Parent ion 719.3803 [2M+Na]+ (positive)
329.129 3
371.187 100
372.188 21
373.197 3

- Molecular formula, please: C18H25FN4O2
- Instrument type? Bruker timsTOF Pro 2
- Which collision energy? 20 eV
- CCS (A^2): 268.0
